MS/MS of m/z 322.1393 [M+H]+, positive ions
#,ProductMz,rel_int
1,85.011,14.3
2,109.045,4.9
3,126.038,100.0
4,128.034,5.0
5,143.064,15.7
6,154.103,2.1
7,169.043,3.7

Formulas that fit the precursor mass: C16H20FN3OS (+2.8 ppm), C8H16F5N7O (-5.1 ppm), C10H20ClF4N5 (-7.2 ppm), C17H21FNO2P (+8.2 ppm); 42 CHNOPSFCl formulas within 10 ppm
Which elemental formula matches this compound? C16H20FN3OS
Identify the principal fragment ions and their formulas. 169.043 C7H9N2OS+; 143.064 C6H11N2S+; 126.038 C6H8NS+; 109.045 C7H6F+
IHD? 8
Structural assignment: Cc1nc(C(C)NC(=O)NCCCc2cccc(F)c2)cs1
Which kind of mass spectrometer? Bruker timsTOF Pro 2
Energy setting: 20/40/60 eV combined
Collision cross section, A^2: 168.8
